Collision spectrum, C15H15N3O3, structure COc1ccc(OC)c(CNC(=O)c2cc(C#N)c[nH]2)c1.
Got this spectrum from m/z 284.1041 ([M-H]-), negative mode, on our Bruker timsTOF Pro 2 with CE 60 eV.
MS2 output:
m/z = 89.015 RelativeIntensity = 125; m/z = 90.023 RelativeIntensity = 1000; m/z = 91.031 RelativeIntensity = 512; m/z = 108.022 RelativeIntensity = 781; m/z = 109.030 RelativeIntensity = 878; m/z = 116.025 RelativeIntensity = 64; m/z = 133.017 RelativeIntensity = 89; m/z = 134.025 RelativeIntensity = 560; m/z = 136.041 RelativeIntensity = 290
Ion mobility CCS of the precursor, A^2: 169.3
